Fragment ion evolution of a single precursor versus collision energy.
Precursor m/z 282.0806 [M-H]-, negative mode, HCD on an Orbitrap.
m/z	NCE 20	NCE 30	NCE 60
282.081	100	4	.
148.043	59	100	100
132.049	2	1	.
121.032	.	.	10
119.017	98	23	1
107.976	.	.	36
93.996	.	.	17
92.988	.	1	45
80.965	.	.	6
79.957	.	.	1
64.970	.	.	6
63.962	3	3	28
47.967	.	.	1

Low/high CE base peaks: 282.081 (C13H16NO4S-) / 148.043 (C5H10NO2S-).
Formula: C13H17NO4S
Smiles: CN(Cc1ccc(C(=O)O)cc1)S(=O)(=O)CC1CC1
